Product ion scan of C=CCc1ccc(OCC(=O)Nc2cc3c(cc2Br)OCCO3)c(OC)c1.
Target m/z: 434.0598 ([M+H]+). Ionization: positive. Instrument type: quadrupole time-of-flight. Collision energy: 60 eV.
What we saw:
[91.0545,29%] "C7H7+"
[104.0624,52%] "C8H8+"
[107.0368,14%]
[115.0542,31%] "C9H7+"
[117.0697,22%] "C9H9+"
[131.0494,34%] "C9H7O+"
[132.0569,37%] "C9H8O+"
[135.0317,27%]
[136.0392,34%]
[137.0598,20%] "C8H9O2+"
[161.0599,25%] "C10H9O2+"
[162.0678,87%] "C10H10O2+"
[163.0651,36%]
[164.0708,100%] "C9H10NO2+"
[191.0586,13%] "C10H9NO3+"
[192.0657,58%] "C10H10NO3+"
CCS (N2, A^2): 197.3
